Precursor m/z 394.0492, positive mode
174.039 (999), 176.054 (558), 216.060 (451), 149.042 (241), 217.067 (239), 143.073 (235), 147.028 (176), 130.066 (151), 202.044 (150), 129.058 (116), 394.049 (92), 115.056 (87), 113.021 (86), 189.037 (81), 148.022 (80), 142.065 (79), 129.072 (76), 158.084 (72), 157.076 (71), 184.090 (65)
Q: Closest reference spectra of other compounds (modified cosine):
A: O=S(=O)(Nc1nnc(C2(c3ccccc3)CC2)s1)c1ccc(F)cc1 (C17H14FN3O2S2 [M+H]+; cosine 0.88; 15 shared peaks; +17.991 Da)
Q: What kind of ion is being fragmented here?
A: [M+H]+
Q: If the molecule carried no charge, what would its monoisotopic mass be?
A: 393.0417
Q: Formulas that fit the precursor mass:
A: C17H13F2N3O2S2 (+0.5 ppm), C13H12N7O4PS (+2.6 ppm), C10H20ClN3O7S2 (-3.0 ppm); 197 CHNOPSFCl formulas within 10 ppm
Q: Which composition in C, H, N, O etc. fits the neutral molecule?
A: C17H13F2N3O2S2
Q: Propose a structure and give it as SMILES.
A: O=S(=O)(Nc1nnc(C2(c3ccccc3)CC2)s1)c1ccc(F)c(F)c1
Q: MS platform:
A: Bruker timsTOF Pro 2
Q: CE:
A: 40 eV
Q: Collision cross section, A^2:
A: 278.1
